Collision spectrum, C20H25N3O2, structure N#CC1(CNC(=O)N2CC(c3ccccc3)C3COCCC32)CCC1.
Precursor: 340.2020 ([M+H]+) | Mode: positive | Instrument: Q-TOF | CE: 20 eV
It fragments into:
- over 30%: 340.203 / 204.139
- 5 to 30%: 230.118
- up to 5%: 187.112 / 169.102 / 166.098 / 111.093
Ion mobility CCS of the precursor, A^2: 186.6
